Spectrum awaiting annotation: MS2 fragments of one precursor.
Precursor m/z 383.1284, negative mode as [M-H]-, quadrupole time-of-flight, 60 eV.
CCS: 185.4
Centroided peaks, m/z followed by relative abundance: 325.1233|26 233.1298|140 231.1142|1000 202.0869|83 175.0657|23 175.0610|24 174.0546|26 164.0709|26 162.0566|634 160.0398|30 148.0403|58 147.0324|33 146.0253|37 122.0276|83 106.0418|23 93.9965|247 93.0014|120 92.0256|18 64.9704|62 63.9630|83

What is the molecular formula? C17H24N2O6S
Which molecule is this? 2-{3-[4-(N-methylethanesulfonamido)piperidine-1-carbonyl]phenoxy}acetic acid
Candidate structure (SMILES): C(=O)(c1cccc(OCC(=O)O)c1)N1CCC(N(C)S(=O)(=O)CC)CC1
